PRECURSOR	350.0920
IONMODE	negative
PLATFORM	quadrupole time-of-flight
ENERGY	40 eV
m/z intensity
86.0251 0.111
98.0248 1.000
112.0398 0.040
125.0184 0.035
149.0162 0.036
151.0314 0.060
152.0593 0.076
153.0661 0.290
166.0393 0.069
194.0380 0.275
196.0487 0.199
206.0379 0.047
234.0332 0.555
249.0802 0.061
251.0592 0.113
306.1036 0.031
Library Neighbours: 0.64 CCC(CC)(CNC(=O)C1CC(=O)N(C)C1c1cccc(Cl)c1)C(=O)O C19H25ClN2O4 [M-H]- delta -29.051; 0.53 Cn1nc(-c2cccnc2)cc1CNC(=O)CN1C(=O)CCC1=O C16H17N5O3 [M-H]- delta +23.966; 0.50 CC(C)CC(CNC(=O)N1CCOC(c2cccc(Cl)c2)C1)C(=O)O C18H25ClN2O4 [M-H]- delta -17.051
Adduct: [M-H]-
Formula: C16H18ClN3O4
Fragments: 234.0332 C12H9ClNO2-; 153.0661 C7H9N2O2-; 98.0248 C4H4NO2-
Groups: amide; lactam; carbamate; benzene ring; aryl chloride
Smiles: CN1C(=O)CC(C(=O)NCC2COC(=O)N2)C1c1cccc(Cl)c1
